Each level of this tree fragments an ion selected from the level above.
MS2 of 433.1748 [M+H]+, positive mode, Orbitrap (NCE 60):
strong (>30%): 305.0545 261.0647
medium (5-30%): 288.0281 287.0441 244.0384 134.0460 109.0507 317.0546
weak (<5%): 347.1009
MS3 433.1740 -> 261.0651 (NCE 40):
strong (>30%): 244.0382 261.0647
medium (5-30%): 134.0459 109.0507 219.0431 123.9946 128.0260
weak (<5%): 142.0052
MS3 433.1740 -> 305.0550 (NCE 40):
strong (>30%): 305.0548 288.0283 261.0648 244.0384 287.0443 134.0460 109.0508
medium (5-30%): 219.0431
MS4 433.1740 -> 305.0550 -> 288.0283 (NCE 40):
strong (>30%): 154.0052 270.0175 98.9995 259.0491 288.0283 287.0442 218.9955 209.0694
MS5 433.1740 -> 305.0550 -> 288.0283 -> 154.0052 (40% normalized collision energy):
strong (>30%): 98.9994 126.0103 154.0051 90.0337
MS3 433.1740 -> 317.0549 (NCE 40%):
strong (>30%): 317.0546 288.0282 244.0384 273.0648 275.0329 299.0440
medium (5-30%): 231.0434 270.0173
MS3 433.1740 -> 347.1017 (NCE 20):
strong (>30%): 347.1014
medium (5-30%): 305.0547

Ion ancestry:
C20H26ClN6O3+ -(C9H16O3)-> C11H10ClN6+
C20H26ClN6O3+ -(C8H16O)-> C12H10ClN6O2+ -(H3N)-> C12H7ClN5O2+ -(C5H2N4O)-> C7H5ClNO+
C20H26ClN6O3+ -(C7H16O)-> C13H10ClN6O2+
C20H26ClN6O3+ -(C5H10O)-> C15H16ClN6O2+
{"formula": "C20H25ClN6O3", "class": "Purines and purine derivatives", "smiles": "CC(C)C(CO)Nc1nc(Nc2ccc(C(=O)O)c(Cl)c2)c2ncn(C(C)C)c2n1", "name": "Purvalanol B"}
